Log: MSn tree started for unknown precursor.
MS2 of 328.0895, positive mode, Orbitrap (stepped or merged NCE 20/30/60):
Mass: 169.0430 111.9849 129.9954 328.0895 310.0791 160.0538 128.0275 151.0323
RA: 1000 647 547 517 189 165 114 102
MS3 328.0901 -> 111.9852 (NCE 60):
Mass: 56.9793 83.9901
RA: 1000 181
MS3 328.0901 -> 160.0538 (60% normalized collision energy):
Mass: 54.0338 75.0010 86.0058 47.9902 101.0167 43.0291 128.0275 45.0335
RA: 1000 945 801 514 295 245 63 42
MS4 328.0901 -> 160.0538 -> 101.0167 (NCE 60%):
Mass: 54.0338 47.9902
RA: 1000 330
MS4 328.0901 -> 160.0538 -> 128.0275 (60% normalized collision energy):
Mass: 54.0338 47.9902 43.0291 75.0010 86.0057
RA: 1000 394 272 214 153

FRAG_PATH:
C12H18N5O2S2+ -(C8H16N4OS)-> C4H2NOS+
C12H18N5O2S2+ -(C7H8N2OS)-> C5H10N3OS+ -(C2H5NO)-> C3H5N2S+
C12H18N5O2S2+ -(C7H8N2OS)-> C5H10N3OS+ -(CH4O)-> C4H6N3S+
adduct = [M+H]+
formula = C12H17N5O2S2
smiles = COCCc1nsc(NC(C)CNC(=O)c2ccsn2)n1
